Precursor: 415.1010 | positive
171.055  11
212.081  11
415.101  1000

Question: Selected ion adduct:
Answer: [M+H]+
Question: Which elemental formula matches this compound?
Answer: C20H13F3N4O3
Question: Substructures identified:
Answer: amide; benzene ring; pyridine; trifluoromethyl
Question: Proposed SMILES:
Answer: O=C(Cc1nnc(-c2ccc3ncccc3c2)o1)Nc1ccc(OC(F)(F)F)cc1
Question: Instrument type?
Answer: Orbitrap ID-X
Question: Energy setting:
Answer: 20% (normalized)
